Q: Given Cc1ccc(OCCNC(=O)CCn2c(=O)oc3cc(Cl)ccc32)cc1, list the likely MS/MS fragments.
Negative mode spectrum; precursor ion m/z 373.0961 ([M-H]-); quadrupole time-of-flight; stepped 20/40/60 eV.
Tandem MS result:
over 30% at m/z 107.0512 [C7H7O-]	167.9862 [C7H3ClNO2-].
5 to 30% at m/z 132.0077 [C7H2NO2-]	196.0180 [C9H7ClNO2-]	373.0971 [C19H18ClN2O4-].
